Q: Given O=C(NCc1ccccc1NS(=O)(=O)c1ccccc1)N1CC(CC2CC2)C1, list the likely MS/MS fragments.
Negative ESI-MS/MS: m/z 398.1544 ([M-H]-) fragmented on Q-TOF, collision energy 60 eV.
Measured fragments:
63.9640:17 77.0401:36 92.0514:11 93.0353:6 93.0377:3 119.0595:2 141.0013:100 232.0429:3 287.0499:3
